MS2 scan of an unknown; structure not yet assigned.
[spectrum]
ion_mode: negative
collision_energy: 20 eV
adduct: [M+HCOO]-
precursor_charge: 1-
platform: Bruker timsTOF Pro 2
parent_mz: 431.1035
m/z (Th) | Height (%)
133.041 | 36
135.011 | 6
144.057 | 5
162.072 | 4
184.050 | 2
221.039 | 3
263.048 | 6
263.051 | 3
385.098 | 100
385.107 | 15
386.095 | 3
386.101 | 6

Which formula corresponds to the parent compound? C18H18N4O4S. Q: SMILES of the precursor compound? c12ccccc1N(CC(=O)NCCNc1ccccc1[N+](=O)[O-])C(=O)CS2.
